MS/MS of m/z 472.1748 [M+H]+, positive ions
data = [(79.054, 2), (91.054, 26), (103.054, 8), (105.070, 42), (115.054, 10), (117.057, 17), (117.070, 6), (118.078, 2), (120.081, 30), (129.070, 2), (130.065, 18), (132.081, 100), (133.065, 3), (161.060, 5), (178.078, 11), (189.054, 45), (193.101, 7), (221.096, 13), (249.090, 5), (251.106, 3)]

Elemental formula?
C28H25NO6
Annotated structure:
Cc1c(Cc2ccccc2)c(=O)oc2cc(OCC(=O)NC(Cc3ccccc3)C(=O)O)ccc12
Instrument:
Orbitrap ID-X
Energy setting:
60% (normalized)
